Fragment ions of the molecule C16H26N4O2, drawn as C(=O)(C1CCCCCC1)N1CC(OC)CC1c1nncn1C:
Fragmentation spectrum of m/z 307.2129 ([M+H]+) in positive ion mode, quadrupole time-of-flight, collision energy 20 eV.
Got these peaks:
183.125 100 <C8H15N4O+>, 307.213 70 <C16H27N4O2+>, 84.057 20 <C3H6N3+>, 100.077 18 <C5H10NO+>
Collision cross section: 177.8
